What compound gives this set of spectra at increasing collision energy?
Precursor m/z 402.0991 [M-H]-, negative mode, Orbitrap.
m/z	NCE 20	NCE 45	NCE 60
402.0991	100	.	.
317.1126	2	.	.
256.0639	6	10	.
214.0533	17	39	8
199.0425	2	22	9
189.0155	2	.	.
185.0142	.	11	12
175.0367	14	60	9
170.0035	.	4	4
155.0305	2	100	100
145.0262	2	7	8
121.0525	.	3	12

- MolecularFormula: C18H20F3NO4S
- Proposed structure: CCOc1ccc(S(=O)(=O)NCC(O)c2ccc(C(F)(F)F)cc2)cc1C
